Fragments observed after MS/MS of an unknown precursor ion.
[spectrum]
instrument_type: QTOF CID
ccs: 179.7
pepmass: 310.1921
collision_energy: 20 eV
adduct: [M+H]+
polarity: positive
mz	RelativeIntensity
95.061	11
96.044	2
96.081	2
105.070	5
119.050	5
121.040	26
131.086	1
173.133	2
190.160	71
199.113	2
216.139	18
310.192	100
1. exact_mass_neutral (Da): 309.1841
2. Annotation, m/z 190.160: C13H20N+
3. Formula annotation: C19H23N3O
4. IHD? 10
5. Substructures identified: urea, benzene ring, pyridine
6. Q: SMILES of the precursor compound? Cc1cccc(C2CCCCCN2C(=O)Nc2ccncc2)c1
